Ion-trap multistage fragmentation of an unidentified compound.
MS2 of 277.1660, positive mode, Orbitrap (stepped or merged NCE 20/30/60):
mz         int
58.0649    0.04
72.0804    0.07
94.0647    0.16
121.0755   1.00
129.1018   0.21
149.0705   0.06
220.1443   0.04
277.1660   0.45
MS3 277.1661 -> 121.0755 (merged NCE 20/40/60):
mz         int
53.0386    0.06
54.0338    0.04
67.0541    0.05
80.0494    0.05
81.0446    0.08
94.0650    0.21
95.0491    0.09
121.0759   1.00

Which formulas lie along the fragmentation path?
C14H21N4O2+ -(C7H12N2O2)-> C7H9N2+
1. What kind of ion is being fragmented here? [M+H]+
2. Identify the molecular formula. C14H20N4O2
3. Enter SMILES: CC1CN(C(=O)C2CCCc3[nH]ncc32)CC(=O)N1C
